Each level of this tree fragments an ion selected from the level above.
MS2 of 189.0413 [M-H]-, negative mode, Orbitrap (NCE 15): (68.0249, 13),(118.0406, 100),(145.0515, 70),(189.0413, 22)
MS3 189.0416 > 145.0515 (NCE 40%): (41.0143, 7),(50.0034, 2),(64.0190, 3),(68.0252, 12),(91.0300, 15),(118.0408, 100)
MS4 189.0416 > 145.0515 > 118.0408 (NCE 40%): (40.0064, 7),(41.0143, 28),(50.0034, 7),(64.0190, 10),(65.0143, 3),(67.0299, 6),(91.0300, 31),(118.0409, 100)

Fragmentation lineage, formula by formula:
C8H5N4O2- -(CO2)-> C7H5N4- -(CHN)-> C6H4N3-
MolecularFormula: C8H6N4O2
Resolved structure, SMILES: O=C(O)c1ccnc(-n2cncn2)c1
